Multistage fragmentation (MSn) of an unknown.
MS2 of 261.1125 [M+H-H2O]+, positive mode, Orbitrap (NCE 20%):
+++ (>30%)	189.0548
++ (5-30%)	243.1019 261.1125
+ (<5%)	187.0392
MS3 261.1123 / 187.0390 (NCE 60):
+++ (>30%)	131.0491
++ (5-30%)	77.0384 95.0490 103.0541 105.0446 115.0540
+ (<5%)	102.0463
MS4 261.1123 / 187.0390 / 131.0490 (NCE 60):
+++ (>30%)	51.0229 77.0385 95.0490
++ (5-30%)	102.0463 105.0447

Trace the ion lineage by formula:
C15H17O4+, minus C4H10O gives C11H7O3+, minus C2O2 gives C9H7O+
- Candidate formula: C15H18O5
- Biosynthetic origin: Shikimates and Phenylpropanoids > Coumarins
- Report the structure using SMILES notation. CC(C)(O)C(O)Cc1c(OC)ccc2ccc(=O)oc12
- Assigned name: Meranzin
- Has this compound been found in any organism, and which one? Murraya paniculata, Phebalium tuberculosum, Murraya gleniei and 5 more
